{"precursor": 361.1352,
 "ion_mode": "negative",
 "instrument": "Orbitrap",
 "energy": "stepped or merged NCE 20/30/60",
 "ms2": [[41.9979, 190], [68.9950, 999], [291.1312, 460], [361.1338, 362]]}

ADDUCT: [M-H]-
FORMULA: C14H20F6N2O2
SMILES: CC1(C)CC(NC(=O)C(F)(F)F)CC(C)(CNC(=O)C(F)(F)F)C1
NAME: 2,2,2-trifluoro-N-({1,3,3-trimethyl-5-[(trifluoroacetyl)amino]cyclohexyl}methyl)acetamide
